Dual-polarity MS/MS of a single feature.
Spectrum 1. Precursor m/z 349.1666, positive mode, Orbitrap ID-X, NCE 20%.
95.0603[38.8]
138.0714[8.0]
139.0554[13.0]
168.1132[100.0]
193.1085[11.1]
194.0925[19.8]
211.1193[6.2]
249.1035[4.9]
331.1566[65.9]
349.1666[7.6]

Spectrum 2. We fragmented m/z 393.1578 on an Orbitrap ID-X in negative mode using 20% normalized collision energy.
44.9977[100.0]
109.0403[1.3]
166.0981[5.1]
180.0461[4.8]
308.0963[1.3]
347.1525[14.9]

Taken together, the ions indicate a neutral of 348.1593 from 349.1666 as [M+H]+, 348.1596 from 393.1578 as [M+HCOO]-.
Molecular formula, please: C17H21FN4O3. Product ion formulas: from the [M+HCOO]- precursor, 347.1525 C17H20FN4O3-, 180.0461 C9H7FNO2-, 166.0981 C8H12N3O-. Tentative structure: Cn1cc(C2CN(C(=O)NCc3ccc(CO)c(F)c3)CCO2)cn1.
